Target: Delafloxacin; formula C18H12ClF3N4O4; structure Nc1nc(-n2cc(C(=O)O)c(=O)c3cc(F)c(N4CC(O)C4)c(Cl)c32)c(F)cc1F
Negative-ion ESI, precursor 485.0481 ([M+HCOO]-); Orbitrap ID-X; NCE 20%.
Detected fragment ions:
large (over 30%): 293.013 / 339.069 | medium (5 to 30%): 301.052 / 403.065 / 383.059 / 375.046 / 257.036 / 419.035 / 319.063 / 288.038 / 44.998 / 275.046
